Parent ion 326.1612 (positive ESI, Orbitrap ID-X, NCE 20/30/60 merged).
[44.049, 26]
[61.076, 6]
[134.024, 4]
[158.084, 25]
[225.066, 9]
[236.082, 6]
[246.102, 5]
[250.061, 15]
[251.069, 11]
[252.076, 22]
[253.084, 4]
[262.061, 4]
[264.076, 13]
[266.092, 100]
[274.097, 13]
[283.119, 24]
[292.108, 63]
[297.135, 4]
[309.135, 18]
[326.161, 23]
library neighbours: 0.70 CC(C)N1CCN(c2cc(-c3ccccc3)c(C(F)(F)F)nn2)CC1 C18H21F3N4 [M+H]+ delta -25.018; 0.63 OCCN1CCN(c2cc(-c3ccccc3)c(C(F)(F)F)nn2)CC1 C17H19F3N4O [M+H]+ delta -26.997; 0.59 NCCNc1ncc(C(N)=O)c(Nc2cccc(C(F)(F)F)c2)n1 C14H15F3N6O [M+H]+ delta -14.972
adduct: [M+H]+
formula: C17H19N5O2
fragments: 309.135 C17H17N4O2+; 292.108 C17H14N3O2+; 283.119 C15H15N4O2+; 266.092 C15H12N3O2+; 252.076 C14H10N3O2+; 250.061 C14H8N3O2+; 158.084 C10H10N2+; 44.049 C2H6N+
groups: ketone; primary amine; aniline nitrogen; benzene ring; pyridine
name: Pixantrone
smiles: NCCNc1ccc(NCCN)c2c1C(=O)c1ccncc1C2=O
